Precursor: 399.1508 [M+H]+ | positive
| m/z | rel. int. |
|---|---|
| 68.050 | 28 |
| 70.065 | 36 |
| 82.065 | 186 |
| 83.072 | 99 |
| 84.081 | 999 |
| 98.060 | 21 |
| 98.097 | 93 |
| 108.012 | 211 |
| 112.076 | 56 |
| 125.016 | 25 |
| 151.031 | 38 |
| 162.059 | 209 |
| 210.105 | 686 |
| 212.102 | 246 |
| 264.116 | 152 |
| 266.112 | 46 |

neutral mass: 398.1431
formula: C19H27ClN2O3S
precursor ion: C19H28ClN2O3S+
groups: amide, sulfonamide, benzene ring, piperidine, aryl chloride
name: 4-(3-chlorophenyl)-1-(1-methanesulfonylpiperidine-4-carbonyl)-4-methylpiperidine
smiles: CC1(c2cccc(Cl)c2)CCN(C(=O)C2CCN(S(C)(=O)=O)CC2)CC1
instrument: Bruker timsTOF Pro 2
collision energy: 60 eV
ccs: 195.2
